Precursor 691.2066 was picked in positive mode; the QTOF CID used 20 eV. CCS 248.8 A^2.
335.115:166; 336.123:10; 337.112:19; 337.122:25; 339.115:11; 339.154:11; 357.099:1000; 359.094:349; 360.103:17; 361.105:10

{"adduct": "[2M+Na]+", "formula": "C17H19ClN2O3"}
